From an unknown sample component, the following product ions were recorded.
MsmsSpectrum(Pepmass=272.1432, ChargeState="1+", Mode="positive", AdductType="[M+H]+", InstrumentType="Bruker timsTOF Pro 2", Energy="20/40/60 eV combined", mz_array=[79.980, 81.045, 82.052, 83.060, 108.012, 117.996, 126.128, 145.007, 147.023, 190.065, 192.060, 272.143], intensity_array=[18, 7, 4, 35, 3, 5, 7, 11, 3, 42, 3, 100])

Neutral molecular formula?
C12H21N3O2S
SMILES:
CCN(C1CCCCC1)S(=O)(=O)c1cnn(C)c1
So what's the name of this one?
N-cyclohexyl-N-ethyl-1-methyl-1H-pyrazole-4-sulfonamide
